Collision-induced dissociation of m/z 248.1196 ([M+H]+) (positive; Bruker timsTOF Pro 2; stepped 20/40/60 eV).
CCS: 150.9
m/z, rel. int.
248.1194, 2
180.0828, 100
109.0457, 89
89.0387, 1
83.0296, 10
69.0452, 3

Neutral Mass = 247.1121
Candidate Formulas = C13H14FN3O (+0.9 ppm), C15H18ClN (-1.8 ppm), C10H15F2N3O2 (-3.7 ppm), C16H13N3 (+5.6 ppm), C12H19ClFNO (-6.5 ppm); 12 CHNOPSFCl formulas within 10 ppm
Formula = C13H14FN3O
Fragments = 180.0828 C10H11FNO+; 109.0457 C7H6F+
Diagnostic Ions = 109.0457 = fluorobenzyl
Name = 2-(2-fluorophenyl)-N-[2-(1H-imidazol-1-yl)ethyl]acetamide
Smiles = O=C(Cc1ccccc1F)NCCn1ccnc1
